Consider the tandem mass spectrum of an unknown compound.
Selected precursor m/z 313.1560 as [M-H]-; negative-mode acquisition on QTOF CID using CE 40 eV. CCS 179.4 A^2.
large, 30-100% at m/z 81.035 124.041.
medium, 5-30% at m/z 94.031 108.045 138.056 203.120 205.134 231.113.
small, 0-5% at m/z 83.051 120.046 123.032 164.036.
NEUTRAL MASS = 314.1630
FRAGMENTS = 231.113 C13H15N2O2-; 205.134 C12H17N2O-; 203.120 C12H15N2O-; 138.056 C7H8NO2-; 124.041 C6H6NO2-; 108.045 C6H6NO-; 94.031 C5H4NO-; 81.035 C5H5O-
FORMULA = C18H22N2O3
RDBE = 9
SMILES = c1(C(CCC)NC(=O)CNC(=O)c2ccoc2C)ccccc1
NAME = 2-[(2-methylfuran-3-yl)formamido]-N-(1-phenylbutyl)acetamide
